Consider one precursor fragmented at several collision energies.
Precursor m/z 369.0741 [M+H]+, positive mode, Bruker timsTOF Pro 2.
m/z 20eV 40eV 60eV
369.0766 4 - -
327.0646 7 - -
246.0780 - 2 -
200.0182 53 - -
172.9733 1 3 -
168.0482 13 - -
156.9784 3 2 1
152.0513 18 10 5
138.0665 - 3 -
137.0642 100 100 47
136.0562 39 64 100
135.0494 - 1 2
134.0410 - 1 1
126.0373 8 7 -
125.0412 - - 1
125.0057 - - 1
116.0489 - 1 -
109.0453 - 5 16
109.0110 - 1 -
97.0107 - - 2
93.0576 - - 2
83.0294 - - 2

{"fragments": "200.0182 C8H7FNO2S+, 168.0482 C8H10NOS+, 136.0562 C8H7FN+, 109.0453 C7H6F+", "formula": "C16H17FN2O3S2", "smiles": "N(CCc1ccc(S(=O)(=O)N2CCc3c(F)cccc32)s1)C(C)=O"}
